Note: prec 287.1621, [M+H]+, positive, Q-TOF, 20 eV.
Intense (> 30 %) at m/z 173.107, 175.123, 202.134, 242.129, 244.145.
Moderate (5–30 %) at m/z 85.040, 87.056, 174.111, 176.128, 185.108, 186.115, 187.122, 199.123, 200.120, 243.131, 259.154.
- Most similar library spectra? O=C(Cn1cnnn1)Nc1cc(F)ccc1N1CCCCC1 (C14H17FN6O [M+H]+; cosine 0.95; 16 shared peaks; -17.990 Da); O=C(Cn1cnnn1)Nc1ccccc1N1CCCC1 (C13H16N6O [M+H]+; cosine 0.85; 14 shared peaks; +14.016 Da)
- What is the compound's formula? C14H18N6O
- Which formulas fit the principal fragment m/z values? 187.122 C12H15N2+; 175.123 C11H15N2+; 173.107 C11H13N2+
- What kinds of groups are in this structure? amide, aniline nitrogen, benzene ring, piperidine
- Which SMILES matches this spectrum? O=C(Cn1cnnn1)Nc1ccccc1N1CCCCC1
